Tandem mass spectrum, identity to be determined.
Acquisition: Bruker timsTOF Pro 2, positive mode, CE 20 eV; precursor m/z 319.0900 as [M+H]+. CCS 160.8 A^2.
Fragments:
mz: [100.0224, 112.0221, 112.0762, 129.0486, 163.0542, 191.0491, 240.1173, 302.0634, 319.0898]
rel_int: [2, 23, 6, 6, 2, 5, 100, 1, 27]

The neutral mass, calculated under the [M+H]+ assumption, is 319.0900 - 1.0073 = 318.0827 Da.
Taking C11H18N4O3S2 from the 74 candidates at 10 ppm (+2.2 ppm error, RDBE 5).
Assigned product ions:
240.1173 C11H18N3OS+, loss of HNO2S
191.0491 C6H11N2O3S+, loss of C5H8N2S
129.0486 C5H9N2S+, loss of C6H10N2O3S
112.0762 C6H10NO+, loss of C5H9N3O2S2
112.0221 C5H6NS+, loss of C6H13N3O3S
Each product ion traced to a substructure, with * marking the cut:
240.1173 *N1CCC(C(=O)NCc2cnc(C)s2)CC1
191.0491 *C(=O)C1CCN(S(N)(=O)=O)CC1
129.0486 *NCc1cnc(C)s1
112.0762 *C(=O)C1CCN(*)CC1
Output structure Cc1ncc(CNC(=O)C2CCN(S(N)(=O)=O)CC2)s1, formula C11H18N4O3S2.
